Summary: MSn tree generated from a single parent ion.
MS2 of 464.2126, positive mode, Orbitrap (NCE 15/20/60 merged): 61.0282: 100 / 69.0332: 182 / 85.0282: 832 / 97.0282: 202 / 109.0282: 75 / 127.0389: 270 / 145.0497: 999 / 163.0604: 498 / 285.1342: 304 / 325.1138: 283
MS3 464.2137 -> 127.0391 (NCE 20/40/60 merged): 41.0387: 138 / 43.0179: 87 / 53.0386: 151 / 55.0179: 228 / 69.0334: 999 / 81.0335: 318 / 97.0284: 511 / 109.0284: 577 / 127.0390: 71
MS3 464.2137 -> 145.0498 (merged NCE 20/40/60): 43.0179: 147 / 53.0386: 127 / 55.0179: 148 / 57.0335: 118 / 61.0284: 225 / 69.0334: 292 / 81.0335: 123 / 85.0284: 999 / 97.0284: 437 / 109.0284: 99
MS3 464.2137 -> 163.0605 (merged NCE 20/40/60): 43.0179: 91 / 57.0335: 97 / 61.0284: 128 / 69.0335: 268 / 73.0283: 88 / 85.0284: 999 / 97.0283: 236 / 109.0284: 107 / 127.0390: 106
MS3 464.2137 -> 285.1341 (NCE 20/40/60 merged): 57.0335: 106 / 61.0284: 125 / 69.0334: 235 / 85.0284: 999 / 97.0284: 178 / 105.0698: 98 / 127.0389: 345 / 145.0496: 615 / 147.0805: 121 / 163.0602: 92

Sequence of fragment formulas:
C20H34NO11+ -(C14H27NO8)-> C6H7O3+
C20H34NO11+ -(C14H25NO7)-> C6H9O4+
C20H34NO11+ -(C14H23NO6)-> C6H11O5+
C20H34NO11+ -(C6H13NO5)-> C14H21O6+
{"adduct": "[M+NH4]+", "formula": "C20H30O11", "class": "Carbohydrates and carbohydrate conjugates", "smiles": "OCC1OC(OC2C(OCCc3ccccc3)OC(CO)C(O)C2O)C(O)C(O)C1O", "name": "Phenethyl sophoroside"}
